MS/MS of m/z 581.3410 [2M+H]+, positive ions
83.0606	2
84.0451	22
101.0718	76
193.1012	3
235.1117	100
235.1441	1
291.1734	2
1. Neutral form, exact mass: 290.1664
2. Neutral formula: C13H26N2O3S
3. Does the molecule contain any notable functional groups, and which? lactam, sulfonamide
4. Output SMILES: CC(C)(C)CS(=O)(=O)NC1CC(=O)N(C(C)(C)C)C1
5. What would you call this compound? N-(1-tert-butyl-5-oxopyrrolidin-3-yl)-2,2-dimethylpropane-1-sulfonamide
6. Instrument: Bruker timsTOF Pro 2
7. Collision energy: 60 eV
8. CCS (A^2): 231.3
